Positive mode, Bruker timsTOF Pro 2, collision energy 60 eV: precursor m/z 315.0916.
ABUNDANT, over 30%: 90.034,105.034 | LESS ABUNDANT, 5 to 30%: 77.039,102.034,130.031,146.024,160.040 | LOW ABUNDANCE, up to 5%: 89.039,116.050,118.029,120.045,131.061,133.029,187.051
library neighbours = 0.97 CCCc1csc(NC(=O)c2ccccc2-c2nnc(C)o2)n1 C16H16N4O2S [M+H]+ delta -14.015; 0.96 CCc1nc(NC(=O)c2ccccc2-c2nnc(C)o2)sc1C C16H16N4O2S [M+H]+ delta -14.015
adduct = [M+H]+
candidate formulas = C15H14N4O2S (+1.8 ppm), C10H9F3N8O (-2.6 ppm), C17H12F2N2O2 (-7.5 ppm), C8H14F3N6O2P (-7.9 ppm), C11H17ClF6O (-9.2 ppm); 66 CHNOPSFCl formulas within 10 ppm
formula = C15H14N4O2S
fragments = 187.051 C10H7N2O2+; 105.034 C7H5O+; 102.034 C7H4N+; 90.034 C6H4N+; 77.039 C6H5+
rdbe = 11
smiles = CCc1cnc(NC(=O)c2ccccc2-c2nnc(C)o2)s1
